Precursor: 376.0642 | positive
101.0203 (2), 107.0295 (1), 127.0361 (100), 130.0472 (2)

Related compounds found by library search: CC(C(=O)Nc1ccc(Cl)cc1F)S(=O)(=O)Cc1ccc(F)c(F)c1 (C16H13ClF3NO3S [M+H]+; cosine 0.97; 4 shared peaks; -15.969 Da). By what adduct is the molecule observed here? [M+H]+. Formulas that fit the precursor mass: C13H13Cl2F2N7 (-2.2 ppm), C16H13F4NO3S (+4.5 ppm), C22H14FNS2 (+4.7 ppm); 156 CHNOPSFCl formulas within 10 ppm. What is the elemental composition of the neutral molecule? C16H13F4NO3S. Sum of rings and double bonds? 9. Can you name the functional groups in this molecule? amide; sulfone; benzene ring; aryl fluoride. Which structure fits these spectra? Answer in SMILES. CC(C(=O)Nc1cc(F)ccc1F)S(=O)(=O)Cc1ccc(F)c(F)c1. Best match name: N-(2,5-difluorophenyl)-2-[(3,4-difluorophenyl)methanesulfonyl]propanamide. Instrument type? Bruker timsTOF Pro 2. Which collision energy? 40 eV.
